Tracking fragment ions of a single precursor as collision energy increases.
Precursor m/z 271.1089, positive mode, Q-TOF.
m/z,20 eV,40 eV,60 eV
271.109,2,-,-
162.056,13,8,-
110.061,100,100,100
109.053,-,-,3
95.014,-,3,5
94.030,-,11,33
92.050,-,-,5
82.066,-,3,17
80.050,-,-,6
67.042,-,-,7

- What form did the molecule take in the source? [M+H]+
- Assign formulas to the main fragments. 162.056 C9H8NO2+, 110.061 C6H8NO+, 94.030 C5H4NO+, 82.066 C5H8N+
- Best-fit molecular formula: C15H14N2O3
- Canonical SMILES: Cc1ccc(OCc2nc(-c3ccco3)oc2C)cn1
